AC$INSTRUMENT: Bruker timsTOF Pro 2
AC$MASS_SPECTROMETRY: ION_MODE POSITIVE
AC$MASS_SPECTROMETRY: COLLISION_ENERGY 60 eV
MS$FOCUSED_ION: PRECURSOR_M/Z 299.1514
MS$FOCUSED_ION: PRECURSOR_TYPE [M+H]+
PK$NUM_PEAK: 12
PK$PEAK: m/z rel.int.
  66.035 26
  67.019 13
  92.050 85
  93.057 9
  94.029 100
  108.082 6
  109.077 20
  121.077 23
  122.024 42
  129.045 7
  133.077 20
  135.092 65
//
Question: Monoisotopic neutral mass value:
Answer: 298.1430
Question: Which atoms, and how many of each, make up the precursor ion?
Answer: C16H19N4O2+
Question: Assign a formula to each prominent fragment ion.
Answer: 135.092 C8H11N2+; 94.029 C5H4NO+; 92.050 C6H6N+
Question: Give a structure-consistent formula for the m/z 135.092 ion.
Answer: C8H11N2+
Question: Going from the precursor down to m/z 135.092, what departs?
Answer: C8H8N2O2
Question: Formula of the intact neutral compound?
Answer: C16H18N4O2
Question: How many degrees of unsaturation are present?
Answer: 10
Question: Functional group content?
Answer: amide, aniline nitrogen, pyridine, piperazine
Question: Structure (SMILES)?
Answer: Cc1ccnc(N2CCN(C(=O)c3cc[nH]c(=O)c3)CC2)c1
